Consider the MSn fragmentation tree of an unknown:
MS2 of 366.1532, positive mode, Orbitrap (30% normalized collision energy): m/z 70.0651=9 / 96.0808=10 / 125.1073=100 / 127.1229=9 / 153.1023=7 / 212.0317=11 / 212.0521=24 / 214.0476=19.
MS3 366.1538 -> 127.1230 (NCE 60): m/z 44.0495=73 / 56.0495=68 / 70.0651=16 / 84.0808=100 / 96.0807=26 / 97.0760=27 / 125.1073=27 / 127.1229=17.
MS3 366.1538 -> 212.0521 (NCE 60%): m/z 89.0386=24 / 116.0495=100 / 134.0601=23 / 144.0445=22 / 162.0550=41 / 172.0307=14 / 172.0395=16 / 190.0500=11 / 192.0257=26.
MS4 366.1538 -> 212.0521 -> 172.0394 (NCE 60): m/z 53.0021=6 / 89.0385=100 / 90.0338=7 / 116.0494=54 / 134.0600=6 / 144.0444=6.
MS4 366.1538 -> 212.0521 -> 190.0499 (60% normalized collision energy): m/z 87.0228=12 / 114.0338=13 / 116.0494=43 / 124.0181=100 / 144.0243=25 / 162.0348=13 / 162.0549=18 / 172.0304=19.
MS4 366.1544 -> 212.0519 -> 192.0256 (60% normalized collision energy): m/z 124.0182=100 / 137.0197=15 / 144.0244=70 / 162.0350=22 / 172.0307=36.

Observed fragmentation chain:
C17H19F3N5O+ -(C10H4F3N3O)-> C7H15N2+
adduct	[M+H]+
formula	C17H18F3N5O
smiles	O=C(c1cn(-c2ccccc2C(F)(F)F)nn1)N1CCN2CCCC2C1
